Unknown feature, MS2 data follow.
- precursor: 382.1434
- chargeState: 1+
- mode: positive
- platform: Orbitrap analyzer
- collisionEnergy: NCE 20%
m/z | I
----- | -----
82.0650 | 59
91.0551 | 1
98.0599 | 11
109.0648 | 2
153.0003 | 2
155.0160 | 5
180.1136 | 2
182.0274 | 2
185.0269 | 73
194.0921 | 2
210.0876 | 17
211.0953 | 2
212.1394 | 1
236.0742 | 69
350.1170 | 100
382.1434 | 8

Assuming [M+H]+, subtracting the adduct gives 382.1434 - 1.0073 = 381.1361 Da for the neutral.
At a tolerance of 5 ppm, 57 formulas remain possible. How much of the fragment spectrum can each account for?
C17H23N3O5S +0.7 ppm, 100%
C10H23N9O3S2 -1.1 ppm, 100%
C11H24N7O4PS +3.4 ppm, 100%
Fragments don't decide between C17H23N3O5S and C10H23N9O3S2 here. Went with C17H23N3O5S (+0.7 ppm, RDBE 8).
Going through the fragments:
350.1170 C16H20N3O4S+, loss of methanol (CH4O)
236.0742 C12H14NO2S+, loss of C5H10N2O3
185.0269 C8H9O3S+, loss of C9H15N3O2
155.0160 C7H7O2S+, loss of C10H17N3O3
98.0599 C5H8NO+, loss of C12H16N2O4S
82.0650 C5H8N+, loss of C12H16N2O5S
Spectrum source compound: c1cccc(S(=O)(=O)N2CCC(C3(C)NC(=O)NC3=O)CC2)c1COC, C17H23N3O5S.
